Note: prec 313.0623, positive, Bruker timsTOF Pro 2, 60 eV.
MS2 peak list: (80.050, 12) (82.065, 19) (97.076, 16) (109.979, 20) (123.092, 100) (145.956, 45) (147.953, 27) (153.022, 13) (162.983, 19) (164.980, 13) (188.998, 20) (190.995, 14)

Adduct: [M+H]+
Formula: C13H14Cl2N4O
Smiles: n1(C(C)C(=O)Nc2cc(Cl)c(Cl)cn2)nc(C)cc1C
